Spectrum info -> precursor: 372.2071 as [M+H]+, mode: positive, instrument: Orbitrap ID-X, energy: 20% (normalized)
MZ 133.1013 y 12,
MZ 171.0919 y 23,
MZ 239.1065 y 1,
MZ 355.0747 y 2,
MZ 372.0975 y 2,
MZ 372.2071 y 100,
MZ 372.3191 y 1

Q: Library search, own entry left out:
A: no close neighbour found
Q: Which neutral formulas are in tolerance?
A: C24H25N3O (+0.2 ppm), C16H27ClFN7 (-0.6 ppm), C10H30N9O2PS (+4.7 ppm); 28 CHNOPSFCl formulas within 5 ppm
Q: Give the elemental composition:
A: C24H25N3O
Q: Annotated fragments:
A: 133.1013 C10H13+
Q: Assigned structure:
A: c1cc(CNc2ccc3c(c2)ncn3-c2ccc(OC)cc2)ccc1C(C)C
